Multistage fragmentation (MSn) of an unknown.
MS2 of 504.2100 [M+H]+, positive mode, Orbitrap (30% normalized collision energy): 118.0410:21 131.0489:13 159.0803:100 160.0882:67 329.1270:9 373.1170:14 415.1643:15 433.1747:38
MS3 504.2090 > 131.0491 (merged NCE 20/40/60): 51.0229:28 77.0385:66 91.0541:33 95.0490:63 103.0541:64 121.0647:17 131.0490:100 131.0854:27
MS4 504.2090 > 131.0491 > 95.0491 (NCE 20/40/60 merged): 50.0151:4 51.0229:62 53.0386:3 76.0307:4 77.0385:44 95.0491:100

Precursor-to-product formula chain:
C26H29F3N3O4+ -(C17H22F3N3O3)-> C9H7O+ -(C3)-> C6H7O+
1. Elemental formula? C26H28F3N3O4
2. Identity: glucagon receptor antagonists-4
3. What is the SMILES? CCCC(Oc1cc(C)c(-n2cc(C(F)(F)F)cn2)c(C)c1)c1ccc(C(=O)NCCC(=O)O)cc1
